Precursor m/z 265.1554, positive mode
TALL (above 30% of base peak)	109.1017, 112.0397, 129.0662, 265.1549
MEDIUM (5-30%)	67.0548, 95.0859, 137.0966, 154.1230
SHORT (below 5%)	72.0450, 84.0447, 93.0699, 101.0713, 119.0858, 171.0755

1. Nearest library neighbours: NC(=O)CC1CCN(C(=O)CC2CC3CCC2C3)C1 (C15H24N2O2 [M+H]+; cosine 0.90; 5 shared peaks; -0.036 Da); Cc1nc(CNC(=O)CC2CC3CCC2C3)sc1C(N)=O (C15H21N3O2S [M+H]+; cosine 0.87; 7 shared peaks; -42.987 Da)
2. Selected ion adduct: [M+H]+
3. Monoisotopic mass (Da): 264.1474
4. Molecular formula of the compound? C14H20N2O3
5. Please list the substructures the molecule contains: amide, methoxy
6. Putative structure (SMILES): COc1cc(CNC(=O)CC2CC3CCC2C3)on1
7. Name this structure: 2-{bicyclo[2.2.1]heptan-2-yl}-N-[(3-methoxy-1,2-oxazol-5-yl)methyl]acetamide
8. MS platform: Bruker timsTOF Pro 2
9. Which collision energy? 20 eV
